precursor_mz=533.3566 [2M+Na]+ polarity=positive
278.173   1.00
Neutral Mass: 255.1834
Formula: C14H25NO3
Instrument: Bruker timsTOF Pro 2
Collision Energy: stepped 20/40/60 eV
Ccs: 241.7
